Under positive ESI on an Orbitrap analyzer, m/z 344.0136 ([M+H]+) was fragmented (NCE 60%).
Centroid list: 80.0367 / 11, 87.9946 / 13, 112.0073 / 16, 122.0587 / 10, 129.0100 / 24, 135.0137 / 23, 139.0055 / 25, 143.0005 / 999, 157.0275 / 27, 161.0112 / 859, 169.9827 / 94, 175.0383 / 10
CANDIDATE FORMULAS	C12H11Cl2N5OS (+0.5 ppm), C11H11ClN5O2PS (+1.1 ppm), C8H9ClF2N5O4P (+4.2 ppm), C17H7ClFNO4 (+4.5 ppm), C13H11FNO5PS (-4.8 ppm); 53 CHNOPSFCl formulas within 5 ppm
FORMULA	C12H11Cl2N5OS
FRAGMENTS	169.9827 C7H5ClNS+, 143.0005 C5H4ClN2O+
SMILES	Cn1cc(Cl)c(C(=O)NNC(=S)Nc2cccc(Cl)c2)n1
